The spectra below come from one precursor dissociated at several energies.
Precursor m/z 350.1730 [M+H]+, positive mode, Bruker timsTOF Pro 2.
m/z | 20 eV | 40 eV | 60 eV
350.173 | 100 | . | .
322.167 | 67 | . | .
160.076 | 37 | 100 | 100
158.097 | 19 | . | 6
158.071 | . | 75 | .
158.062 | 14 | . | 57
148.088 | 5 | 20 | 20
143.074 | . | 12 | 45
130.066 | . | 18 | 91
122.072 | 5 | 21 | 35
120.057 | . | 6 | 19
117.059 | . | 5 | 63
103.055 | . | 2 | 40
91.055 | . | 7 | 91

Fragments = 158.071 C9H8N3+; 148.088 C8H10N3+; 122.072 C6H8N3+; 120.057 C6H6N3+; 91.055 C7H7+
Formula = C18H19N7O
Smiles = Cc1ccc(-n2cc(C(=O)N3CCN(c4cccnn4)CC3)nn2)cc1
